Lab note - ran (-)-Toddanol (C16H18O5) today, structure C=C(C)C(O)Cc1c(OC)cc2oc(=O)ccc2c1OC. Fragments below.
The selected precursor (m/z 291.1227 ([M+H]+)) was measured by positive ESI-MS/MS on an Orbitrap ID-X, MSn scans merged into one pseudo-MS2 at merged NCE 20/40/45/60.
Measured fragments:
         m/z     Relative
-------------------------
      91.054           17
     115.054            9
     121.065           15
     131.049            9
     135.080            8
     149.060            8
     174.068           11
     191.070           57
     205.050           95
     219.065           71
     220.073           39
     291.123          100
